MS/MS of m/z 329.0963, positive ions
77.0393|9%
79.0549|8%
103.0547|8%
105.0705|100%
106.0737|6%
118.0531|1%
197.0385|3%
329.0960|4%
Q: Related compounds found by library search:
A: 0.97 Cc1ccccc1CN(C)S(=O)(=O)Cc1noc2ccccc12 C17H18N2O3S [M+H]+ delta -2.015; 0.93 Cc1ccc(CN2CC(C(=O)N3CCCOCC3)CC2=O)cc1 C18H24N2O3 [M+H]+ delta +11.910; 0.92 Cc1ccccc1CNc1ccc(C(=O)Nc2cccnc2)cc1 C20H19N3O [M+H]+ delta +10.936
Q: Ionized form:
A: [M+H]+
Q: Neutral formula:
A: C17H16N2O3S
Q: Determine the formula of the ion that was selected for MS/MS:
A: C17H17N2O3S+
Q: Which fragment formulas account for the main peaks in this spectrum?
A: 105.0705 C8H9+; 79.0549 C6H7+; 77.0393 C6H5+
Q: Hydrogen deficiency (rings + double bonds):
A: 11
Q: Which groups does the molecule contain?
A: sulfone; benzene ring
Q: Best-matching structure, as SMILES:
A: CC(c1ccccc1)c1nc(-c2ccc(S(C)(=O)=O)cc2)no1
Q: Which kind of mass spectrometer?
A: Bruker timsTOF Pro 2
Q: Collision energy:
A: 20/40/60 eV combined
Q: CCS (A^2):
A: 183.4
